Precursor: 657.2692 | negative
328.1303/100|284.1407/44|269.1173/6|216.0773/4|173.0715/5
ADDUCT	[2M-H]-
FORMULA	C17H19N3O4
PRECURSOR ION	C34H37N6O8-
SMILES	COc1ccc(-c2cc(C(=O)N3CCC(C)(C(=O)O)C3)[nH]n2)cc1
INSTRUMENT	Bruker timsTOF Pro 2
COLLISION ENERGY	20/40/60 eV combined
CCS	294.8
